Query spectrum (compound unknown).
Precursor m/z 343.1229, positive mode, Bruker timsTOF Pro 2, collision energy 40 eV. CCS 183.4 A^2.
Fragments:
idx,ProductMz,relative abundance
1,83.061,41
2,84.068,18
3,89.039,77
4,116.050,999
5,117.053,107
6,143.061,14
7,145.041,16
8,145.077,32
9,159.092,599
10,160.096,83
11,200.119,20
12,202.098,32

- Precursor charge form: [M+H]+
- Deduce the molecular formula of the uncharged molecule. C17H18N4O2S
- Compound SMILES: N#Cc1ccc(CN2CCN(S(=O)(=O)c3cccnc3)CC2)cc1
